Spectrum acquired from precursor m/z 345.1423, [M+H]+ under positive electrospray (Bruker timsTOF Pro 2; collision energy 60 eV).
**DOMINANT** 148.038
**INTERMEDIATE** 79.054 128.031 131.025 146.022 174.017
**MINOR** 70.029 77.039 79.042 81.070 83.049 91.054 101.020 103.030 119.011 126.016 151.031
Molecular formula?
C16H19F3N2O3
Ring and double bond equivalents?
7
Which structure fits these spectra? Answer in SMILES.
O=C(c1ccncc1C(F)(F)F)N1CCOCC2(CCOCC2)C1
